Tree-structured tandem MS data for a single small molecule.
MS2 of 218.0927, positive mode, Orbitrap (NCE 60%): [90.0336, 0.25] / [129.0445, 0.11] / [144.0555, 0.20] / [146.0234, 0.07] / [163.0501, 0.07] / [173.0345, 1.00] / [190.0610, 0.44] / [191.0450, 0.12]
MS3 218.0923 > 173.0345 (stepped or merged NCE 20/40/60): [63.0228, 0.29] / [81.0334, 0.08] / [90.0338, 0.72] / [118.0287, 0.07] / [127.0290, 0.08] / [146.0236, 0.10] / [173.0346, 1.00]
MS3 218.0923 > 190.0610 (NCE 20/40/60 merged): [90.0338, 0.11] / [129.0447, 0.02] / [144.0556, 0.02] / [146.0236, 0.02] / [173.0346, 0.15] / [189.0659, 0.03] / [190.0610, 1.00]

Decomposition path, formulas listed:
C11H12N3O2+ -(C2H7N)-> C9H5N2O2+
C11H12N3O2+ -(C2H4)-> C9H8N3O2+
1. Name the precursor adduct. [M+H]+
2. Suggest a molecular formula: C11H11N3O2
3. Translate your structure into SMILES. CCNc1ncnc2cc(C(=O)O)ccc12
